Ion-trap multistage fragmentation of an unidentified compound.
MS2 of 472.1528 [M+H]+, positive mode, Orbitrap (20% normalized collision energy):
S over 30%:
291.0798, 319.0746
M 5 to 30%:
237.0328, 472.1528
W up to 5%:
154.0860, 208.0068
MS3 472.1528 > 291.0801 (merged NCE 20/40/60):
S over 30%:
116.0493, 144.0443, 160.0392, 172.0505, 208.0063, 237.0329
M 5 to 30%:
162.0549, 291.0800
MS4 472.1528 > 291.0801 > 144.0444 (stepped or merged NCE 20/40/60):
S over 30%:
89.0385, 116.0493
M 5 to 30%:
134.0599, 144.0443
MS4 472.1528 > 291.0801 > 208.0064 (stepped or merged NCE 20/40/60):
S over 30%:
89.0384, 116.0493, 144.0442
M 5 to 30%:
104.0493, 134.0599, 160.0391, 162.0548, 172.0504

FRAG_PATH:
C23H26N3O6S+ -(C9H11NO3)-> C14H15N2O3S+ -(C5H9NO2S)-> C9H6NO+
C23H26N3O6S+ -(C9H11NO3)-> C14H15N2O3S+ -(C5H9N)-> C9H6NO3S+
FORMULA: C23H25N3O6S
SMILES: COc1ccc(NC(=O)C2CCN(S(=O)(=O)c3ccc4[nH]c(=O)ccc4c3)CC2)c(OC)c1
NAME: N-(2,4-dimethoxyphenyl)-1-[(2-oxo-1,2-dihydroquinolin-6-yl)sulfonyl]piperidine-4-carboxamide
